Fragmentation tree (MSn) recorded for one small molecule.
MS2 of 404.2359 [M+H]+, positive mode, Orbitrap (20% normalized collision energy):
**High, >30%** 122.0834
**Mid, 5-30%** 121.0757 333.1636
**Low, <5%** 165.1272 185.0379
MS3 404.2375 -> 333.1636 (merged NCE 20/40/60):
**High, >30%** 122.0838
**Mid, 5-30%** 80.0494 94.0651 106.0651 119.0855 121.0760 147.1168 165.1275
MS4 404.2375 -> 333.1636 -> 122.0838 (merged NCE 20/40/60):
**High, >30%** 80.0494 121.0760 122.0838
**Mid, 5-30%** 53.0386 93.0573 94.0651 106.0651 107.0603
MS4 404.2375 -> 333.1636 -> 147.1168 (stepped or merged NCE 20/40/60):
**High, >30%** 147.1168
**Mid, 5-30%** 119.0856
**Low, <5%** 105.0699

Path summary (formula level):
C22H34N3O2S+ -(C4H9N)-> C18H25N2O2S+ -(C11H15O2S)-> C7H10N2+
C22H34N3O2S+ -(C4H9N)-> C18H25N2O2S+ -(C7H10N2O2S)-> C11H15+
{"formula": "C22H33N3O2S", "smiles": "Cc1c(C)c(C)c(S(=O)(=O)NCC(c2cccn2C)N2CCCC2)c(C)c1C"}
